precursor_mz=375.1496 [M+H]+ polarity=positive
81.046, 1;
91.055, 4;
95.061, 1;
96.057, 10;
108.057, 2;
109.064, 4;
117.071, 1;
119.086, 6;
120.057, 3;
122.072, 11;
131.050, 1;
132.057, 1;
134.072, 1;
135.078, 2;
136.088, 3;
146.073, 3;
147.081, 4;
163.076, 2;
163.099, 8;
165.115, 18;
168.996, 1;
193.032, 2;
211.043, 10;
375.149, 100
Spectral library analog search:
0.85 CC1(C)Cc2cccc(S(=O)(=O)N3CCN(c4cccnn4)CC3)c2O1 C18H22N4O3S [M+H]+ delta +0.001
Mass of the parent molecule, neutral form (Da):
374.1413
Possible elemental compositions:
C14H25ClF2N2O5 (+0.8 ppm), C15H21ClF2N6O (-2.7 ppm), C18H22N4O3S (+2.8 ppm); 102 CHNOPSFCl formulas within 10 ppm
Write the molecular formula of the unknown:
C18H22N4O3S
Inferred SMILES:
CC1(C)Cc2cccc(S(=O)(=O)N3CCN(c4cnccn4)CC3)c2O1
Instrument:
Bruker timsTOF Pro 2
Which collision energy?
stepped 20/40/60 eV
CCS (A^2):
186.9
